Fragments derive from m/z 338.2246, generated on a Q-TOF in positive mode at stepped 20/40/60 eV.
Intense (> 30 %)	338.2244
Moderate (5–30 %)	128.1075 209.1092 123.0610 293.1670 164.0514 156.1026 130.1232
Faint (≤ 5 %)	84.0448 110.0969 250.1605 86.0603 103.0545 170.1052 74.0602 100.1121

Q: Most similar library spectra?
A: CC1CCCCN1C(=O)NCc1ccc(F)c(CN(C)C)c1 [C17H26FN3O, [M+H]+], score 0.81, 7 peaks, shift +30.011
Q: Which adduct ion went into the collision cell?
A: [M+H]+
Q: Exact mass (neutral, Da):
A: 337.2166
Q: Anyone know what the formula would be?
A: C18H28FN3O2
Q: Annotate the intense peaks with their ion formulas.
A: 293.1670 C16H22FN2O2+; 209.1092 C11H14FN2O+; 164.0514 C9H7FNO+; 128.1075 C7H14NO+; 123.0610 C8H8F+
Q: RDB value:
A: 6
Q: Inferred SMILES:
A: CCC1CN(C(=O)NCc2ccc(F)c(CN(C)C)c2)CC(C)O1
